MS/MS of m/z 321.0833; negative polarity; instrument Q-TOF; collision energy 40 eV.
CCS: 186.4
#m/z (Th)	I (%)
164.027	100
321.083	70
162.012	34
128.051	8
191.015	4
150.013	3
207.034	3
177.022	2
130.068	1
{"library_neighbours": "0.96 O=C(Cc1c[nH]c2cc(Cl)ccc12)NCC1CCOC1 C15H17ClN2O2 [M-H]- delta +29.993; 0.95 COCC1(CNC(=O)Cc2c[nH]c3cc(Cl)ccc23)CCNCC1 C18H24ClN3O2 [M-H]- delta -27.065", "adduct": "[M-H]-", "candidate_formulas": "C16H19ClN2OS (-0.3 ppm), C15H21Cl2FO2 (+1.0 ppm), C17H14N4OS (+5.4 ppm); 70 CHNOPSFCl formulas within 10 ppm", "formula": "C16H19ClN2OS", "fragments": "164.027 C9H7ClN-, 162.012 C9H5ClN-, 128.051 C9H6N-", "smiles": "c1cc(Cl)cc2c(CC(=O)NCC3CCSCC3)c[nH]c12"}
